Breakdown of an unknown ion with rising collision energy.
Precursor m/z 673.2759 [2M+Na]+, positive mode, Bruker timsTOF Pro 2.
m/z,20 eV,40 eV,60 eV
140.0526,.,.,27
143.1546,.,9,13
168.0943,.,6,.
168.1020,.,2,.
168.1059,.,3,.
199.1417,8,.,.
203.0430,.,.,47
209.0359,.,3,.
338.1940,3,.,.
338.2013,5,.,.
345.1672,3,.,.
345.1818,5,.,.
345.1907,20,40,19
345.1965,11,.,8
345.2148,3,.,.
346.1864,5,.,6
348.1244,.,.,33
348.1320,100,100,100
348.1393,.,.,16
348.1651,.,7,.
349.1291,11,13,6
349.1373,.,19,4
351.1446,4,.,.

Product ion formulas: 348.1320 C18H19N3NaO3+. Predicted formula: C18H19N3O3. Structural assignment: NC(=O)CC1CCN(C(=O)c2ncccc2Oc2ccccc2)C1.
